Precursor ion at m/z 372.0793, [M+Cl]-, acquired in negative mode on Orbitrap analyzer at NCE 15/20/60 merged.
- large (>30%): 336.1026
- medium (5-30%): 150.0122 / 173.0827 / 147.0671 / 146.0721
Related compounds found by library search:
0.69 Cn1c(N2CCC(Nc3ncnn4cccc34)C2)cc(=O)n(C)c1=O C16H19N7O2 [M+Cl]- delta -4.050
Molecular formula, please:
C16H15N7S
Determine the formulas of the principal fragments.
336.1026 C16H14N7S-, 173.0827 C9H9N4-, 147.0671 C7H7N4-, 146.0721 C8H8N3-
Structure, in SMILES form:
Cc1cc(NC2CN(c3ncnc4ccsc34)C2)n2nccc2n1
